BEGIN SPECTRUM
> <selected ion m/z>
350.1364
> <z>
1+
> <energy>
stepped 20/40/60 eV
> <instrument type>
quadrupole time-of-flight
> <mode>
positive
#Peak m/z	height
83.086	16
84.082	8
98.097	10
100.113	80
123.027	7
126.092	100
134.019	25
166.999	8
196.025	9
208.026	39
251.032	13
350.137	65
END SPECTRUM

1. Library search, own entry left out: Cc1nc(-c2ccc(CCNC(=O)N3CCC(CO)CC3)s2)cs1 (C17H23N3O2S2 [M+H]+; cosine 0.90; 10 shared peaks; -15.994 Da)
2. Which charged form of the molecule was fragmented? [M+H]+
3. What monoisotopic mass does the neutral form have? 349.1283
4. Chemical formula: C17H23N3OS2
5. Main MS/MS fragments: 208.026 C10H10NS2+; 126.092 C7H12NO+; 100.113 C6H14N+
6. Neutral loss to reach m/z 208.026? C7H14N2O
7. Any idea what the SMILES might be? Cc1nc(-c2ccc(CCNC(=O)N3CCCC(C)C3)s2)cs1
